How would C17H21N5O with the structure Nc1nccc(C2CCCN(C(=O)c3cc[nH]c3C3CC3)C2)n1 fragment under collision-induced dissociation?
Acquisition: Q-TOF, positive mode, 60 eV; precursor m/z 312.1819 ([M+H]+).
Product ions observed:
'106.066','1.00' <C7H8N+>
'79.055','0.55'
'77.039','0.41' <C6H5+>
'150.103','0.29' <C8H12N3+>
'136.087','0.08' <C7H10N3+>
'109.064','0.07'
'105.058','0.06' <C7H7N+>
CCS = 170.4
